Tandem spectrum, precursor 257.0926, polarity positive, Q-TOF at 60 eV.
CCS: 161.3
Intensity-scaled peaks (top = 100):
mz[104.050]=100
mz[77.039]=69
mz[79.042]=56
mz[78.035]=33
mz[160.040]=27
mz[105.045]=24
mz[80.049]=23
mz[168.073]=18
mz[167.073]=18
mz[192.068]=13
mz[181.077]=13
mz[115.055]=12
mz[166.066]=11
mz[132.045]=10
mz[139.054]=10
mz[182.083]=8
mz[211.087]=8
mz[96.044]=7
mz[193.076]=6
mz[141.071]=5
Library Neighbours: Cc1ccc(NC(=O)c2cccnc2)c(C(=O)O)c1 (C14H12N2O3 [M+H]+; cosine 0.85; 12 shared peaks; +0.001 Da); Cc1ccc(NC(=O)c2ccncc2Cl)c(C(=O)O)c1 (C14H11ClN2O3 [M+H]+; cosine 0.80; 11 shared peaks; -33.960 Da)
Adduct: [M+H]+
Candidate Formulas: C6H14ClFN6O2 (+1.0 ppm), C14H12N2O3 (+2.1 ppm), C8H14F2N2O5 (-6.9 ppm), C9H18FO5P (-8.8 ppm); 26 CHNOPSFCl formulas within 10 ppm
Formula: C14H12N2O3
Fragments: 192.068 C13H8N2+, 160.040 C9H6NO2+, 105.045 C6H5N2+, 104.050 C7H6N+, 80.049 C5H6N+, 79.042 C5H5N+, 78.035 C5H4N+, 77.039 C6H5+
Name: 3-methyl-2-(pyridine-4-amido)benzoic acid
Smiles: Cc1cccc(C(=O)O)c1NC(=O)c1ccncc1
